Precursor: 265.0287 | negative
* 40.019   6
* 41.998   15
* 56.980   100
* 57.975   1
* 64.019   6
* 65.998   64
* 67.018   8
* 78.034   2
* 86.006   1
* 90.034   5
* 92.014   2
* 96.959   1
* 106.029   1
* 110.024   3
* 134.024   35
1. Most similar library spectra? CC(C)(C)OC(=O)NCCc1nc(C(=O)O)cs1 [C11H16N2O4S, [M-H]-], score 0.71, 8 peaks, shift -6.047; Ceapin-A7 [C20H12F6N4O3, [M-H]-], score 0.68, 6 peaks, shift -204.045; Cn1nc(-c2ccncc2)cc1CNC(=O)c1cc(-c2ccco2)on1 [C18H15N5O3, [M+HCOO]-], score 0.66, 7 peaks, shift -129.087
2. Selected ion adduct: [M-H]-
3. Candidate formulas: C11H10N2O4S (-0.6 ppm), C9H12FO6P (+1.6 ppm), C11H16ClFS2 (-2.3 ppm), C19H6O2 (-3.0 ppm); 24 CHNOPSFCl formulas within 5 ppm
4. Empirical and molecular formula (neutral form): C11H10N2O4S
5. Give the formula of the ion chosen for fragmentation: C11H9N2O4S-
6. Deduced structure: O=C(O)c1csc(CCNC(=O)c2ccco2)n1
7. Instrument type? Orbitrap ID-X
8. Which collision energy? NCE 60%
